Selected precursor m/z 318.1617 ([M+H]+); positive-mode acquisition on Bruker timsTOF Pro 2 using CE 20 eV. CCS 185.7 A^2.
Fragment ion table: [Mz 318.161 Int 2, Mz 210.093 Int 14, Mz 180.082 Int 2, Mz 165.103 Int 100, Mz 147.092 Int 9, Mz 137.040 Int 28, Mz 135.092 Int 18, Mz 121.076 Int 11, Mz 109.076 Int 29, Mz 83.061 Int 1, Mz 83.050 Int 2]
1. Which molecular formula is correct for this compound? C17H20FN3O2
2. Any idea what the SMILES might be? Cc1ccc(C(=O)NC2CCOC(c3cnn(C)c3)C2)cc1F
